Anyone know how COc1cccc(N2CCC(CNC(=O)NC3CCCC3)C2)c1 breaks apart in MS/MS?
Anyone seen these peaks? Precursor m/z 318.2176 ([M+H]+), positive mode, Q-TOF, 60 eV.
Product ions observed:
S [> 30 %]: 134.061 [C8H8NO+] 136.076 [C8H10NO+] 175.100 [C11H13NO+] 188.108 [C12H14NO+] | M [5–30 %]: 77.039 [C6H5+] 107.050 [C7H7O+] 108.057 121.053 [C7H7NO+] 145.089 [C10H11N+] 147.105 [C10H13N+] 148.076 [C9H10NO+] 160.077 [C10H10NO+] 162.092 [C10H12NO+] 173.084 [C11H11NO+] 174.092 [C11H12NO+] 190.124 [C12H16NO+]
CCS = 180.0
